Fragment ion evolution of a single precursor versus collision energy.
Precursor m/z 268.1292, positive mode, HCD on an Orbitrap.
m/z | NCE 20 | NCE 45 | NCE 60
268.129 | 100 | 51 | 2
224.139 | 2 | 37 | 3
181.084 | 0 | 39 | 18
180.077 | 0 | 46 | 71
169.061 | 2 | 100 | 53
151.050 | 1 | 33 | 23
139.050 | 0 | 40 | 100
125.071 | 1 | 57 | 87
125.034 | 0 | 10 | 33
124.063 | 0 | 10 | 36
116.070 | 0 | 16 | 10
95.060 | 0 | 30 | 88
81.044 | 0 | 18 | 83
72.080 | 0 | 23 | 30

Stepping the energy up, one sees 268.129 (C12H18N3O4+) lose its lead to 139.050 (C6H7N2O2+).
Selected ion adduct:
[M+H]+
Major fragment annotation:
224.139 C11H18N3O2+, 181.084 C8H11N3O2+, 180.077 C8H10N3O2+, 151.050 C7H7N2O2+, 139.050 C6H7N2O2+, 125.071 C6H9N2O+, 125.034 C5H5N2O2+, 124.063 C6H8N2O+
Identify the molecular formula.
C12H17N3O4
Propose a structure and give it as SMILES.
CCCN(CC(=O)O)C(=O)c1cnc2n1CCOC2
